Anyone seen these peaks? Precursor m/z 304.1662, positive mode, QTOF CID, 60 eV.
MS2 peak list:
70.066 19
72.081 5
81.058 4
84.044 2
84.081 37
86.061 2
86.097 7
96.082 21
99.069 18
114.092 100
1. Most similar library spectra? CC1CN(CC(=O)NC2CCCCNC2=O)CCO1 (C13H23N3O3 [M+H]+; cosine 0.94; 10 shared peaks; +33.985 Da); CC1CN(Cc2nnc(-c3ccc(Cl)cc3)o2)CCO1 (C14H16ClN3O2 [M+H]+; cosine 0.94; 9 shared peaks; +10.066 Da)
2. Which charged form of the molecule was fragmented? [M+H]+
3. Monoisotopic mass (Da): 303.1583
4. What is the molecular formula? C16H21N3O3
5. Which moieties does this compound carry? methoxy, tertiary amine, benzene ring, morpholine
6. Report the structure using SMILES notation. COc1cc(-c2noc(CN3CCOC(C)C3)n2)ccc1C
